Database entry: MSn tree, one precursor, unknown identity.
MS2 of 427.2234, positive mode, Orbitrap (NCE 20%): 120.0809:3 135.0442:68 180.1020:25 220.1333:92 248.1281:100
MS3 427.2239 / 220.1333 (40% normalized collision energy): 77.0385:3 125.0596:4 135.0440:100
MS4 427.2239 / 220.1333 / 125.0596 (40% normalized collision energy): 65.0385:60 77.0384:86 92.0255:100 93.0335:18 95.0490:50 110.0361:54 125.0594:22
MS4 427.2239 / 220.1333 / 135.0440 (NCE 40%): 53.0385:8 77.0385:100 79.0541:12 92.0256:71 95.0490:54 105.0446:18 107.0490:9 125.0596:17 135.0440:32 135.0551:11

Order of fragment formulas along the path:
C24H31N2O5+, minus C11H13NO3 gives C13H18NO2+, minus C6H9N gives C7H9O2+
C24H31N2O5+, minus C11H13NO3 gives C13H18NO2+, minus C5H11N gives C8H7O2+
Q: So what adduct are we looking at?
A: [M+H]+
Q: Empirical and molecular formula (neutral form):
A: C24H30N2O5
Q: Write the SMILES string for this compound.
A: COC(=O)C(Cc1ccccc1)NC(=O)C(CC(C)C)NC(=O)c1ccc(OC)cc1
